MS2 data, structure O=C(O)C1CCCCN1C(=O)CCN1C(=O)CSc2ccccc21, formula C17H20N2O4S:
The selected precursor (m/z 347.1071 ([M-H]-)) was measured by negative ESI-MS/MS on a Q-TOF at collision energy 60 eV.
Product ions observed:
mz:118.030; intensity:11
mz:128.072; intensity:2
mz:131.037; intensity:24
mz:134.007; intensity:31
mz:136.022; intensity:100
mz:136.076; intensity:8
mz:164.017; intensity:67
Collision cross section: 252.5
